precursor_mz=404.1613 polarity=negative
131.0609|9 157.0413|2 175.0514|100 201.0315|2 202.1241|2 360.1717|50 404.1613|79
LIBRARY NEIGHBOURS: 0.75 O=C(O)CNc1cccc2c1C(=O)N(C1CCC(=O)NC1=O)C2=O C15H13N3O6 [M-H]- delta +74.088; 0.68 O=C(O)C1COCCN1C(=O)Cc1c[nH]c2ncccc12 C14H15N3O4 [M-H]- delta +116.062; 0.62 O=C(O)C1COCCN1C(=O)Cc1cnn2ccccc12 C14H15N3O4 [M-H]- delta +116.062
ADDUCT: [M-H]-
NEUTRAL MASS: 405.1689
CANDIDATE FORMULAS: C23H23N3O4 (-0.7 ppm), C23H29ClFNS (-1.9 ppm), C17H24N7O3P (+1.9 ppm), C22H26F2NO2P (+4.1 ppm), C11H29ClFN9S2 (+6.4 ppm); 116 CHNOPSFCl formulas within 10 ppm
FORMULA: C23H23N3O4
PRECURSOR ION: C23H22N3O4-
SMILES: CC(C)c1ccc(N2CCC(C(=O)OCc3cc(=O)n4ccccc4n3)C2=O)cc1
INSTRUMENT: Bruker timsTOF Pro 2
COLLISION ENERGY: 20 eV
CCS: 212.3
